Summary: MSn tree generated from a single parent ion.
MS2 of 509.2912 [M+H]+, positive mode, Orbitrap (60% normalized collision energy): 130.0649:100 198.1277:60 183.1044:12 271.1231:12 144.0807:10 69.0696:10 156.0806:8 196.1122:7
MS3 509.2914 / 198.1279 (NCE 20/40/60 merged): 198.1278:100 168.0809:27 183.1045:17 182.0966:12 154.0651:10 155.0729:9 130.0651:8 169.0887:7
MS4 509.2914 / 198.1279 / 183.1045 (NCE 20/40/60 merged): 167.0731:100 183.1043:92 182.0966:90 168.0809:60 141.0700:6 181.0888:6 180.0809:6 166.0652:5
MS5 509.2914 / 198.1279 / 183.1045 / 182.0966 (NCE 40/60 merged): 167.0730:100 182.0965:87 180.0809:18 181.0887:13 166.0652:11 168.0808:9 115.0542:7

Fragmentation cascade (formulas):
C32H37N4O2+, minus C18H21N3O2 gives C14H16N+, minus CH3 gives C13H13N+, minus H gives C13H12N+
Elemental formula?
C32H36N4O2
Q: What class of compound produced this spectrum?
Pyrroloindoles
Inferred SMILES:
C=CC(C)(C)C12CC3C(=O)N4C(CC5(C(C)(C)C=C)c6ccccc6NC45)C(=O)N3C1Nc1ccccc12
Name:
Amauromine
